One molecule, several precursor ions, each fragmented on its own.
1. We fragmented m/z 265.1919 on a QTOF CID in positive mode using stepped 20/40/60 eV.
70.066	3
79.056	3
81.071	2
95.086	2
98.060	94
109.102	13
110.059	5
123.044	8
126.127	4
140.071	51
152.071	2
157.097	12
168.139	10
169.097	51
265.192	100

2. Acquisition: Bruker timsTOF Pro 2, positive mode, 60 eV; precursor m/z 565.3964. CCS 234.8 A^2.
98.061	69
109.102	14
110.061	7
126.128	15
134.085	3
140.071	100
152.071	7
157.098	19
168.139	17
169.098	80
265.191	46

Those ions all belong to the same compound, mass 282.1952 from 265.1919 as [M+H-H2O]+, 282.1946 from 565.3964 as [2M+H]+.
1. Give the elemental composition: C15H26N2O3
2. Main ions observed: from the [M+H-H2O]+ precursor, 169.097 C8H13N2O2+; 157.097 C7H13N2O2+; 140.071 C7H10NO2+; 109.102 C8H13+; 98.060 C5H8NO+
3. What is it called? N-[(1-hydroxy-2,2-dimethylcyclopentyl)methyl]-2-(6-oxopiperidin-2-yl)acetamide
4. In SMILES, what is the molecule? OC1(CNC(=O)CC2CCCC(=O)N2)CCCC1(C)C
